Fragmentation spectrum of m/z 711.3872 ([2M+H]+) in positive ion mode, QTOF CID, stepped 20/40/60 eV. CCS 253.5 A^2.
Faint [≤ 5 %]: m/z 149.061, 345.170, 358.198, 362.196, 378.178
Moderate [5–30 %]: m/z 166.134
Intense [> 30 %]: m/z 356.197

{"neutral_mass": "355.1896", "formula": "C20H25N3O3", "rdbe": "10", "smiles": "c1c(CCC(=O)N2CCCC(c3cc(C)n[nH]3)C2)ccc2c1OCCO2", "name": "3-(2,3-dihydro-1,4-benzodioxin-6-yl)-1-[3-(3-methyl-1H-pyrazol-5-yl)piperidin-1-yl]propan-1-one"}
